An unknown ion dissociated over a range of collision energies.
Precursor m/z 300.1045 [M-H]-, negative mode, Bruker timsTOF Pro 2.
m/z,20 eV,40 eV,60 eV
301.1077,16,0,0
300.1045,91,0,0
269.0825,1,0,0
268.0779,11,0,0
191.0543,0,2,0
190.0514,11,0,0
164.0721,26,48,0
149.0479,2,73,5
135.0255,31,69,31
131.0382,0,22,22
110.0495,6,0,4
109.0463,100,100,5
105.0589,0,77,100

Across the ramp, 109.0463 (C7H6F-) is the base peak at the low end and 105.0589 (C7H7N-) at the high end.
1. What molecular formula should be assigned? C17H16FNO3
2. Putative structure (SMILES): COC(=O)c1ccc(C)c(NC(=O)Cc2ccc(F)cc2)c1
